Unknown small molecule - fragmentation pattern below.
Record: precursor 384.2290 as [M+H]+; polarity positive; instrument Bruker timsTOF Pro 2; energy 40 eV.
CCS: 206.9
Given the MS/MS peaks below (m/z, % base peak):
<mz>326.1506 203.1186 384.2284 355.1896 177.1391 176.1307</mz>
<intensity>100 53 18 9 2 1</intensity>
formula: C22H29N3O3
smiles: CCOc1ccc(OCC)c(NC(=O)c2ccc(N3CCCCCC3)nc2)c1
name: 6-(azepan-1-yl)-N-(2,5-diethoxyphenyl)pyridine-3-carboxamide
